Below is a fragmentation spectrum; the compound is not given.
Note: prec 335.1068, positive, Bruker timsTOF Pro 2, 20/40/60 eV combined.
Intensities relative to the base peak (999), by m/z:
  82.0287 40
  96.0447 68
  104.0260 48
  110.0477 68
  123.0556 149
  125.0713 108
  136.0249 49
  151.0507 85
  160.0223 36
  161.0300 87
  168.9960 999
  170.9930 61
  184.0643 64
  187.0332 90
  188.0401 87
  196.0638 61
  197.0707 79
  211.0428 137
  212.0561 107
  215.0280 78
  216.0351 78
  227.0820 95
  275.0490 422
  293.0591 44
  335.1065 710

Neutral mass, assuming [M+H]+: 335.1068 - 1.0073 = 334.0995 Da.
Within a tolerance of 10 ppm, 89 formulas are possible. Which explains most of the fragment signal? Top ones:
C9H18N8O2S2 +0.3 ppm, 85%
C16H16ClFN4O -0.4 ppm, 81%
C16H18N2O4S +2.4 ppm, 93%
Final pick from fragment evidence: C16H18N2O4S, at +2.4 ppm, RDBE 9.
Given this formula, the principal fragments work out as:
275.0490 C13H11N2O3S+, loss of C3H8O
227.0820 C13H11N2O2+, loss of C3H8O2S
215.0280 C11H7N2OS+, loss of C5H12O3
211.0428 C10H11O3S+, loss of C6H8N2O
197.0707 C12H9N2O+, loss of C4H10O3S
168.9960 C7H5O3S+, loss of C9H14N2O
151.0507 C7H7N2O2+, loss of C9H12O2S
125.0713 C6H9N2O+, loss of C10H10O3S
123.0556 C6H7N2O+, loss of C10H12O3S
Substructures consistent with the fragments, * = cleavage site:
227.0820 *c1ccccc1C(=O)Nc1ccc(OC)nc1
211.0428 *C(=O)c1ccccc1S(=O)(=O)C(C)C
197.0707 *c1ccc(NC(=O)c2ccccc2*)cn1
168.9960 *C(=O)c1ccccc1S(*)(=O)=O
The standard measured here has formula C16H18N2O4S and structure COc1ccc(NC(=O)c2ccccc2S(=O)(=O)C(C)C)cn1.
